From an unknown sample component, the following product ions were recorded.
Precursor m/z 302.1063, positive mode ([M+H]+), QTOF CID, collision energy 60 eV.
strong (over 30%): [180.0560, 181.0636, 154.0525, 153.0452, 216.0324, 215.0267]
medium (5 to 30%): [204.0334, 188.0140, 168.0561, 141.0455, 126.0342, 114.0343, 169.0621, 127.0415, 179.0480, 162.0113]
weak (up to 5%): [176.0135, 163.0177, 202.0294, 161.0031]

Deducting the [M+H]+ adduct from the precursor gives 302.1063 - 1.0073 = 301.0990 Da.
Taking C16H16ClN3O from the 36 candidates at 10 ppm (+2.8 ppm error, RDBE 10).
Annotated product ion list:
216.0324 C11H7ClN3+, loss of C5H10O
204.0334 C10H7ClN3+, loss of C6H10O
180.0560 C11H6N3+, loss of C5H11ClO
168.0561 C10H6N3+, loss of C6H11ClO
154.0525 C10H6N2+, loss of C6H11ClNO
153.0452 C10H5N2+, loss of C6H12ClNO
141.0455 C9H5N2+, loss of C7H12ClNO
127.0415 C9H5N+, loss of C7H12ClN2O
126.0342 C9H4N+, loss of C7H13ClN2O
Substructure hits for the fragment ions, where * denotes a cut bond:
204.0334 *N(*)c1c(C#N)cnc2c(Cl)cccc12
154.0525 *c1c(C#N)cnc2c(*)cccc12
153.0452 *c1c(C#N)cnc2c(*)cccc12
Note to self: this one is CC1CN(c2c(C#N)cnc3c(Cl)cccc23)CCC1O, C16H16ClN3O.
